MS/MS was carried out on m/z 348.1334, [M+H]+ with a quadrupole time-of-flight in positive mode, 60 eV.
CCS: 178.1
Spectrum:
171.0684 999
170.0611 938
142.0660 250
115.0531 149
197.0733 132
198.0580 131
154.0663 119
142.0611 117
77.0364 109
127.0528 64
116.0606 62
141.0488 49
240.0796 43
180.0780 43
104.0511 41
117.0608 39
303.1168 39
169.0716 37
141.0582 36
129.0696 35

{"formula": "C20H17N3O3", "smiles": "O(c1ccncc1)c1cccc(C(=O)Nc2cccc(C(N)=O)c2C)c1"}
